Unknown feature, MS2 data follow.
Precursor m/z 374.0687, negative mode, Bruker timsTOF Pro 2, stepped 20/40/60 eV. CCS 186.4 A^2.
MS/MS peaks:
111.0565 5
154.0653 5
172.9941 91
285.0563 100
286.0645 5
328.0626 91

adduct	[M+HCOO]-
formula	C14H17Cl2N3O2
smiles	CC(C(=O)NC1CCN(C(N)=O)C1)c1ccc(Cl)c(Cl)c1
name	3-[2-(3,4-dichlorophenyl)propanamido]pyrrolidine-1-carboxamide
